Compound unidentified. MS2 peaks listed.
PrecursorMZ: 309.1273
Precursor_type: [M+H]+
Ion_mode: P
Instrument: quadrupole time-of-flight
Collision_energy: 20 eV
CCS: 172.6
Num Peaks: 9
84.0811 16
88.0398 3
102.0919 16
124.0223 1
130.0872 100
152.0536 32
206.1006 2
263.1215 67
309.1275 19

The [M+H]+ assignment implies a neutral mass of 309.1273 - 1.0073 = 308.1200 Da.
Of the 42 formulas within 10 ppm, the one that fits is C15H20N2O3S (+1.8 ppm, RDBE 7).
Main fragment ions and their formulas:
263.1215 C14H19N2OS+, loss of formic acid (or H2O + CO) (CH2O2)
152.0536 C8H10NS+, loss of C7H11NO3
130.0872 C6H12NO2+, loss of C9H9NOS
102.0919 C5H12NO+, loss of C10H9NO2S
84.0811 C5H10N+, loss of C10H11NO3S
Compound: 2-{[2-(3,4-dihydro-2H-1,4-benzothiazin-4-yl)-2-oxoethyl]amino}pentanoic acid. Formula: C15H20N2O3S. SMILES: C(=O)(CNC(CCC)C(=O)O)N1CCSc2ccccc21.
